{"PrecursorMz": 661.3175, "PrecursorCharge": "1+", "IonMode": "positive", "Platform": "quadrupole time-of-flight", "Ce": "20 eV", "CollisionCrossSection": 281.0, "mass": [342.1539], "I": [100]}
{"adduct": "[2M+Na]+", "formula": "C15H21N5O3"}
